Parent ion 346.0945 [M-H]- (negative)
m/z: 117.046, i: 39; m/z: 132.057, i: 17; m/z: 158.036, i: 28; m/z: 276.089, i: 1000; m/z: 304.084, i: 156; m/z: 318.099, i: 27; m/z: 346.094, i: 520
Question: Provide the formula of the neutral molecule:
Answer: C18H13N5O3
Question: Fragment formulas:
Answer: 304.084 C16H10N5O2-, 117.046 C7H5N2-
Question: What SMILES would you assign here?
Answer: Cc1nc(-c2cccc(NC(=O)c3ccc(-c4ncon4)cc3)c2)no1
Question: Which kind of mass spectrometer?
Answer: Orbitrap ID-X
Question: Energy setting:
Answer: NCE 20
